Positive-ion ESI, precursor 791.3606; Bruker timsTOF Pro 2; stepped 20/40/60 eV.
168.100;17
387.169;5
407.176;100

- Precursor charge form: [2M+Na]+
- Determine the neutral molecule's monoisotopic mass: 384.1861
- Molecular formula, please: C19H26F2N2O4
- Substructure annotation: alcohol, urea, benzene ring
- Inferred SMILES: FC(F)Oc1ccc2c(c1)CCCC2NC(=O)N(C)CC1(O)CCOCC1
